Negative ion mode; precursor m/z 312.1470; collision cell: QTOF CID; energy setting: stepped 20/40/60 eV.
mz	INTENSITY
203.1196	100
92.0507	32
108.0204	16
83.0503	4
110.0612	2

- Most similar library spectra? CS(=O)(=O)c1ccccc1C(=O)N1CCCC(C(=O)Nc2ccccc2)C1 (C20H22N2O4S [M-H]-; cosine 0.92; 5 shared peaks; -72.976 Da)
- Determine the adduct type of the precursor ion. [M-H]-
- State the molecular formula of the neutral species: C16H19N5O2
- Connectivity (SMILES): O=C(Nc1ccccc1)C1CCCN(C(=O)Nc2cn[nH]c2)C1
- Molecule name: N3-phenyl-N1-(1H-pyrazol-4-yl)piperidine-1,3-dicarboxamide
